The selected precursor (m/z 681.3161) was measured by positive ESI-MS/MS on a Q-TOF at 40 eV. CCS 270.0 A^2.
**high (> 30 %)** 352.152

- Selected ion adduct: [2M+Na]+
- Composition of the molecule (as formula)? C19H23NO4
- Formula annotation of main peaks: 352.152 C19H23NNaO4+
- Rings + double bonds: 9
